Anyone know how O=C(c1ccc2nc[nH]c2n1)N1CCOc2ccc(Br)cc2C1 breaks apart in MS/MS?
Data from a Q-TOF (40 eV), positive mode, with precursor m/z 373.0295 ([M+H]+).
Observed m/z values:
+++ over 30%:
118.041 [C6H4N3+], 145.052 [C7H5N4+], 146.036 [C7H4N3O+], 189.078 [C9H9N4O+]
Ion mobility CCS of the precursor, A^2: 176.8
